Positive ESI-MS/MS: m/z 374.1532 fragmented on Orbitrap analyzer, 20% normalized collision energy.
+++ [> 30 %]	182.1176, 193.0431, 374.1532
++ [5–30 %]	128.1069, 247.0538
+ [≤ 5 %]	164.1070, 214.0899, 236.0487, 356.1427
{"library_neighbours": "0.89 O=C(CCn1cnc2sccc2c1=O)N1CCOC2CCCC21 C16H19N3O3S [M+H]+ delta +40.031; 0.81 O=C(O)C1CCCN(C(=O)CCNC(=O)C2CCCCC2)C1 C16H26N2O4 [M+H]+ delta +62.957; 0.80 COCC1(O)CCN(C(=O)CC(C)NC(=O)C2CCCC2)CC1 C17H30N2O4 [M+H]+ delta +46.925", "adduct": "[M+H]+", "candidate_formulas": "C19H23N3O3S (-0.2 ppm), C18H25ClFNO4 (+0.8 ppm), C11H25ClFN7O2S (-1.0 ppm), C27H19NO (-2.0 ppm), C17H28NO4PS (-4.7 ppm); 43 CHNOPSFCl formulas within 5 ppm", "formula": "C19H23N3O3S", "rdbe": "10", "groups": "amide, alcohol, thioether, benzene ring, piperidine, pyrrolidine, pyrimidine", "smiles": "O=C(CCSCc1nc(=O)c2ccccc2[nH]1)N1C2CCC1CC(O)C2"}
